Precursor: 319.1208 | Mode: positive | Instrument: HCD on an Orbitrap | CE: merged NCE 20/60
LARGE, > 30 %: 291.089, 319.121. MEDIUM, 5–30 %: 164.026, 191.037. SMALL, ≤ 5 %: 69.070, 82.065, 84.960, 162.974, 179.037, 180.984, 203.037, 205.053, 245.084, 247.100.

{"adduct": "[M+H]+", "formula": "C17H19ClN2O2", "smiles": "c1c(Cl)ccc2c(N3CCC(C(=O)OCC)CC3)ccnc12"}
